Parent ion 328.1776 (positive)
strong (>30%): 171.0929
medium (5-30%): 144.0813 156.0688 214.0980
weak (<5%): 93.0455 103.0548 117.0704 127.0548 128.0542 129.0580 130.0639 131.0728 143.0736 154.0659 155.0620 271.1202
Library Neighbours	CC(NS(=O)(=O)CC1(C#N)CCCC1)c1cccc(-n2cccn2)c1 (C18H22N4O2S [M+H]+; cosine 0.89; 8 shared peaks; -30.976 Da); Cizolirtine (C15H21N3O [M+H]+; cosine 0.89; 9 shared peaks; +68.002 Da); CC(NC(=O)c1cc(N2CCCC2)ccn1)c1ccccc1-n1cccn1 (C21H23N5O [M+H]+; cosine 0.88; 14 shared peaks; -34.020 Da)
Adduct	[M+H]+
Candidate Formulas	C17H21N5O2 (+2.4 ppm), C16H26ClN3O2 (-3.2 ppm), C10H26FN7S2 (+8.6 ppm); 31 CHNOPSFCl formulas within 10 ppm
Formula	C17H21N5O2
Fragments	214.0980 C12H12N3O+, 171.0929 C11H11N2+, 156.0688 C10H8N2+
Groups	lactam, urea, benzene ring, pyrazole
Smiles	CCN1CN(C(=O)NC(C)c2ccccc2-n2cccn2)CC1=O
Instrument	Bruker timsTOF Pro 2
Collision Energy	20/40/60 eV combined
Ccs	180.9
